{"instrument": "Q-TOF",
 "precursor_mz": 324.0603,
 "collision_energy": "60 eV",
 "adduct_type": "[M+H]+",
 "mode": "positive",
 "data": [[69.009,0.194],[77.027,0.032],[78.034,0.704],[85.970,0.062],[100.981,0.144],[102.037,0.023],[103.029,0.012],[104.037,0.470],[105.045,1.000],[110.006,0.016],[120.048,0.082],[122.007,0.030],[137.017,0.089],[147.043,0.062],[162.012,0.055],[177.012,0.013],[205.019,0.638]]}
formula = C12H13N5O2S2
name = 1-oxo-N-[5-(pyridin-2-yl)-1,3,4-thiadiazol-2-yl]-1lambda4-thiomorpholine-4-carboxamide
smiles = O=C(Nc1nnc(-c2ccccn2)s1)N1CCS(=O)CC1
